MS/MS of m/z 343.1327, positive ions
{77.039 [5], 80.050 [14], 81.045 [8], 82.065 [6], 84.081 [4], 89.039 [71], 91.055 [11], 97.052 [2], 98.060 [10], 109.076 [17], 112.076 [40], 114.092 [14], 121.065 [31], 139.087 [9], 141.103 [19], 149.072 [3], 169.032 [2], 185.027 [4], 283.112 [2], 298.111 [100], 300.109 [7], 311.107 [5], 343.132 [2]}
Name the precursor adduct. [M+H]+
Formula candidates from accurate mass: C21H20F2S (+0.1 ppm), C15H22N2O5S (+1.4 ppm), C16H24ClN2O2P (-2.8 ppm); 75 CHNOPSFCl formulas within 10 ppm
Formula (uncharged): C15H22N2O5S
Key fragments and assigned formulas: 298.111 C14H20NO4S+; 112.076 C6H10NO+; 89.039 C7H5+
Resolved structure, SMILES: COCc1cccc(S(=O)(=O)N2CCCC2(COC)C(N)=O)c1
Instrument: Bruker timsTOF Pro 2
Collision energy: stepped 20/40/60 eV
CCS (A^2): 174.9
